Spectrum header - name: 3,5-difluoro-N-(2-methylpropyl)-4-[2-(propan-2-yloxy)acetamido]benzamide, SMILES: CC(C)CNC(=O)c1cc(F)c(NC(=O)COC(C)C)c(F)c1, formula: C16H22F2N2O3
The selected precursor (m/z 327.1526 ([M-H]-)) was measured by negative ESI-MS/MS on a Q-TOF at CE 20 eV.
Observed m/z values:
{208.078 = 49 C11H11FNO2- | 235.090 = 6 | 264.092 = 100 C13H13FN2O3- | 307.147 = 77 C16H20FN2O3- | 327.153 = 11 C16H21F2N2O3-}
CCS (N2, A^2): 187.5
